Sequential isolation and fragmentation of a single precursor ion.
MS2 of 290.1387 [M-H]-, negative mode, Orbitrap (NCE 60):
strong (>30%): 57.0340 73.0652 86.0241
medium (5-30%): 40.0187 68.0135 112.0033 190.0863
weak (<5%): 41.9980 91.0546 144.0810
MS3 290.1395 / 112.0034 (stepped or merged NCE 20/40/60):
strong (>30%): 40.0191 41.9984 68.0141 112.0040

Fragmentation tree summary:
C16H20NO4-, minus C12H18O gives C4H2NO3-
Which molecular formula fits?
C16H21NO4
Deduced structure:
CC(C)(C)OC(=O)N1CC(c2ccccc2)CC1C(=O)O
